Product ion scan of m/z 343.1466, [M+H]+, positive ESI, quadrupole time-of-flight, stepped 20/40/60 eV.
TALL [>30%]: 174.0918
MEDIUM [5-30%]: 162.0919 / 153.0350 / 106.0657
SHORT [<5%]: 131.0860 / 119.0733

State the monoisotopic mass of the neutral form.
342.1380
Candidate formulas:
C19H19FN2O3 (+4.0 ppm), C11H23FN4O5S (+5.9 ppm), C14H28ClO5P (+8.9 ppm); 66 CHNOPSFCl formulas within 10 ppm
Deduce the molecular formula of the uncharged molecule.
C19H19FN2O3
Which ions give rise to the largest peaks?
174.0918 C11H12NO+; 162.0919 C10H12NO+; 153.0350 C8H6FO2+
Unsaturation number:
11
Proposed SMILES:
C1CCC(=O)N1c1ccc(CNC(=O)c2ccc(OC)cc2F)cc1
